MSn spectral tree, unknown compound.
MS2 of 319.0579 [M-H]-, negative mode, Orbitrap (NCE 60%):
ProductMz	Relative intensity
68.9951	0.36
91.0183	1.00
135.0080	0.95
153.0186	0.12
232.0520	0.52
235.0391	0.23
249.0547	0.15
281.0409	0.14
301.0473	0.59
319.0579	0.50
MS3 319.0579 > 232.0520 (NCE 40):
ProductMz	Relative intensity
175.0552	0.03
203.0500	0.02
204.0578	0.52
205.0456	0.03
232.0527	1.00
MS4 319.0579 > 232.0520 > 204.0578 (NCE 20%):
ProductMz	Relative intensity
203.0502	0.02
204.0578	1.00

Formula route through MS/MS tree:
C17H10F3O3- -(CH2F3O)-> C16H8O2- -(CO)-> C15H8O-
{"formula": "C17H11F3O3", "smiles": "Cc1ccccc1-c1c(C(F)(F)F)oc2cc(O)ccc2c1=O", "name": "7-hydroxy-3-(2-methylphenyl)-2-(trifluoromethyl)-4H-chromen-4-one"}
